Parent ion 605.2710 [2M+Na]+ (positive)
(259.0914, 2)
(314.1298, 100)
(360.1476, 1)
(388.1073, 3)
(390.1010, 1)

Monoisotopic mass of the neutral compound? 291.1405
What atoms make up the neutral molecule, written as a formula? C15H21N3OS
Best-matching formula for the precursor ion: C30H42N6NaO2S2+
Which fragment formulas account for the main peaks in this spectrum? 314.1298 C15H21N3NaOS+
MS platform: Bruker timsTOF Pro 2
CE: 40 eV
Collision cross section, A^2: 242.4
